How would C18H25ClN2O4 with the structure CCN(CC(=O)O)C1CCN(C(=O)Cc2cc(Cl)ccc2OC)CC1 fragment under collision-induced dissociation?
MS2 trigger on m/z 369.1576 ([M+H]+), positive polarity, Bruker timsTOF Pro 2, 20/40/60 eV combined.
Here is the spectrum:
large (> 30 %): [84.081 [C5H10N+], 155.027 [C8H8ClO+], 369.158 [C18H26ClN2O4+]]
medium (5–30 %): [116.071 [C5H10NO2+], 125.016 [C7H6Cl+], 266.094 [C14H17ClNO2+]]
CCS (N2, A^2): 181.7
